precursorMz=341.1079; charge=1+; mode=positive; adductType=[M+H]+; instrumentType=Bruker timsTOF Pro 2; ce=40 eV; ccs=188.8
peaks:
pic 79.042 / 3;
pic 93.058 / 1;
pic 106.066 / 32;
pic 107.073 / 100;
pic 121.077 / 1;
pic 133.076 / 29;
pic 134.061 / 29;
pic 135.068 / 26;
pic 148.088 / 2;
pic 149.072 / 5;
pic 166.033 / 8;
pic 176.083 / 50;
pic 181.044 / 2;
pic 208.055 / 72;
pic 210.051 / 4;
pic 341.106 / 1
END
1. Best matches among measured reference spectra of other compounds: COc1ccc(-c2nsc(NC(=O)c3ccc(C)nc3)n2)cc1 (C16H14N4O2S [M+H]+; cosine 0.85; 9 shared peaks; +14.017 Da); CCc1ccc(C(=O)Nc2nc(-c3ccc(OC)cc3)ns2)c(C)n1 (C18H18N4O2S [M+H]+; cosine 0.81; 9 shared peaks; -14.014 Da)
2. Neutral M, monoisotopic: 340.0994
3. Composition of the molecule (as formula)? C17H16N4O2S
4. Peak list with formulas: 208.055 C9H10N3OS+, 134.061 C8H8NO+, 133.076 C8H9N2+, 107.073 C7H9N+, 106.066 C7H8N+
5. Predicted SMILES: c1cc(OC)ccc1-c1nsc(NC(=O)c2ccncc2CC)n1
